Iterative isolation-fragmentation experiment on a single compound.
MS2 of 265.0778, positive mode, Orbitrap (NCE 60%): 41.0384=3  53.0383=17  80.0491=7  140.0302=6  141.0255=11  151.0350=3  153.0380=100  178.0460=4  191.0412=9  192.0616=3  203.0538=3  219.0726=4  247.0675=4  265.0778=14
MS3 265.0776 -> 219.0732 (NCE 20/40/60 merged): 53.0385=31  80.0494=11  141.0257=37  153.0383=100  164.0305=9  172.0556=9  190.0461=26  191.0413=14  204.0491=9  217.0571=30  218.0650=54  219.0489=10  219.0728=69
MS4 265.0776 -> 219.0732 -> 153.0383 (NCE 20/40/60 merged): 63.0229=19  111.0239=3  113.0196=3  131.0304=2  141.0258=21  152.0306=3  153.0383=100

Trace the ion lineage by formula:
C13H11F2N2O2+ -(CH2O2)-> C12H9F2N2+
adduct: [M+H]+
formula: C13H10F2N2O2
smiles: O=C(O)c1nn(-c2ccc(F)c(F)c2)c2c1CCC2
